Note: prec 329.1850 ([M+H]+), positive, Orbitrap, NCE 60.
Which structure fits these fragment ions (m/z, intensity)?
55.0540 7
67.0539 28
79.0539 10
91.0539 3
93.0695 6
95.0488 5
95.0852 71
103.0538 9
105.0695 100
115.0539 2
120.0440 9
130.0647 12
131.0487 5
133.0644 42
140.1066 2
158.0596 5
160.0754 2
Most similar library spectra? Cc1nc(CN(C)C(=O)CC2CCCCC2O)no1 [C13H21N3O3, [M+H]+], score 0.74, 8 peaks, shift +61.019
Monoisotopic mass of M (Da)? 328.1787
Formulas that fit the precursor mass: C9H22F2N8O3 (-1.7 ppm), C19H24N2O3 (-3.0 ppm), C12H29FN4OS2 (+3.2 ppm); 17 CHNOPSFCl formulas within 5 ppm
Anyone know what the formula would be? C19H24N2O3
Write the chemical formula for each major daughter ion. 133.0644 C9H9O+, 105.0695 C8H9+, 95.0852 C7H11+
Please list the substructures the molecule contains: methoxy; benzene ring
Canonical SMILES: COCCC1(c2nc(C3CCOc4ccccc43)no2)CCCC1
